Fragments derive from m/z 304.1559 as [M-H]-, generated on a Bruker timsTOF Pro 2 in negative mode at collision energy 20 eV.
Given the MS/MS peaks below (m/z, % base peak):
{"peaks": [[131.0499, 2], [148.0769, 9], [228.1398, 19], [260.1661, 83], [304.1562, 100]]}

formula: C17H23NO4
precursor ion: C17H22NO4-
rdbe: 7
smiles: COC1CCCCC1NC(=O)CCc1ccccc1C(=O)O
name: 2-(2-{[(1S,2S)-2-methoxycyclohexyl]carbamoyl}ethyl)benzoic acid
